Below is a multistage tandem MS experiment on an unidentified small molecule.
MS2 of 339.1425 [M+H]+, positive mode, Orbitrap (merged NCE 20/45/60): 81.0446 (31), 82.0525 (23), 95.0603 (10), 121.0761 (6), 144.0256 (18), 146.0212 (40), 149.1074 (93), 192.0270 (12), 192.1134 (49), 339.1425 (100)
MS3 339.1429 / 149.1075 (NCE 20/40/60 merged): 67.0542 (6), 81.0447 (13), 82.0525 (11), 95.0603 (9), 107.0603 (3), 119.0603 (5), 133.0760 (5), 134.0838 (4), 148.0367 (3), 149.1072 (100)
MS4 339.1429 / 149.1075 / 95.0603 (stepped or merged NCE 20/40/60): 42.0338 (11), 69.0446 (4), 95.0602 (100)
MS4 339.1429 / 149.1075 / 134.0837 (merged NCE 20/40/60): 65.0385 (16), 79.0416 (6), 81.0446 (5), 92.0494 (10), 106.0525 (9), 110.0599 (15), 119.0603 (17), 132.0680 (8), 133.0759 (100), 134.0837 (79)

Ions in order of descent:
C16H18F3N4O+, minus C7H5F3N2O gives C9H13N2+, minus C4H6 gives C5H7N2+
C16H18F3N4O+, minus C7H5F3N2O gives C9H13N2+, minus CH3 gives C8H10N2+
Elemental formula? C16H17F3N4O. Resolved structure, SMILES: O=C(c1ncccc1C(F)(F)F)N1CCC(Cc2ncc[nH]2)CC1. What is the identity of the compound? 2-{4-[(1H-imidazol-2-yl)methyl]piperidine-1-carbonyl}-3-(trifluoromethyl)pyridine.
